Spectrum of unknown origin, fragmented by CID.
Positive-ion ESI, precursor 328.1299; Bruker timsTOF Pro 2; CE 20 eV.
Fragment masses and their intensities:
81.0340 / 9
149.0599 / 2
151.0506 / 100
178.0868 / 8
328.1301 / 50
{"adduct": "[M+H]+", "formula": "C17H17N3O4", "rdbe": "11", "smiles": "COc1ccc(NC(=O)N(Cc2ccco2)Cc2ccco2)cn1"}
